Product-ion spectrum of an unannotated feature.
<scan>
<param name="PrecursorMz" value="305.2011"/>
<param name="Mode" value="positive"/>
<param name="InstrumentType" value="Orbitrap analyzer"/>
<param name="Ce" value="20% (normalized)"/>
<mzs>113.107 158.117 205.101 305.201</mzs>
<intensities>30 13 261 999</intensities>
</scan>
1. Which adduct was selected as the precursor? [M+H]+
2. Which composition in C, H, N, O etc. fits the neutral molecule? C21H24N2
3. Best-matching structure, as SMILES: CN1CCN(CC2c3ccccc3C=Cc3ccccc32)CC1
